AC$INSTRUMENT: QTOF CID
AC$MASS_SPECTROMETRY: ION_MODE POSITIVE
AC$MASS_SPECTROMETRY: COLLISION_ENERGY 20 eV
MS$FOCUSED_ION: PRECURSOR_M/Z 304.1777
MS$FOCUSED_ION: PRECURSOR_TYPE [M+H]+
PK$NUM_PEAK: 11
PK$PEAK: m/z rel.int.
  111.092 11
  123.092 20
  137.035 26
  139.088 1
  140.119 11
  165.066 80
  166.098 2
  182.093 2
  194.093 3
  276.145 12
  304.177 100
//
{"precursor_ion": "C15H22N5O2+", "neutral_losses": "C2H4 (ethylene) to 276.145", "formula": "C15H21N5O2", "groups": "urea; pyridine; pyrazole", "smiles": "c1(NC(=O)NCc2cn(C)nc2CC)ccc(OCC)nc1"}
